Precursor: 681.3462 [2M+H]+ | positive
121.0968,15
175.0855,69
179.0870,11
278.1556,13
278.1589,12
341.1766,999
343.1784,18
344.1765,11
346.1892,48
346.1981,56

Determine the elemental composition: C19H21FN4O. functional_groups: amide; aniline nitrogen; benzene ring; pyridine; pyrrolidine; aryl fluoride. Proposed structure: CN1CCN(C(=O)c2ccc(N3CCCC3)nc2)c2cc(F)ccc21. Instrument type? Bruker timsTOF Pro 2. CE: 20/40/60 eV combined. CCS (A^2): 259.1.
